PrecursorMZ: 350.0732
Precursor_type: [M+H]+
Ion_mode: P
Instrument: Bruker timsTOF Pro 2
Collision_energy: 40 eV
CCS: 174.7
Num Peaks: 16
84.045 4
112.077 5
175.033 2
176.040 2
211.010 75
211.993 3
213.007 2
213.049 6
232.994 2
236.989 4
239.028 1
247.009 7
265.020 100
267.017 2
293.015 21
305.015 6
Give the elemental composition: C16H16ClN3O2S. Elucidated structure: CCN1CC(C(=O)Nc2cccnc2-c2ccc(Cl)s2)CC1=O.
